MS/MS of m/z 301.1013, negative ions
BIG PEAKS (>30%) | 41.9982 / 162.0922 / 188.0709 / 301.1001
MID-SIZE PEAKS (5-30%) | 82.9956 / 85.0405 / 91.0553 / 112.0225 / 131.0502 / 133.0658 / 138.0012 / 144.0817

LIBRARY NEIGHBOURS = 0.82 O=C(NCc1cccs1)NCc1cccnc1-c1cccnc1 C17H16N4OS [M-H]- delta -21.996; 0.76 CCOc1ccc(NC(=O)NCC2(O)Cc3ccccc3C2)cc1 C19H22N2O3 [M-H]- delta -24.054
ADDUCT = [M-H]-
NEUTRAL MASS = 302.1089
FORMULA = C16H18N2O2S
FRAGMENTS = 188.0709 C11H10NO2-, 162.0922 C10H12NO-, 41.9982 CNO-
SMILES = O=C(NCc1cccs1)NCC1(O)CCc2ccccc21
INSTRUMENT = Orbitrap ID-X, MSn scans merged into one pseudo-MS2
COLLISION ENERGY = stepped or merged NCE 20/30/40/60
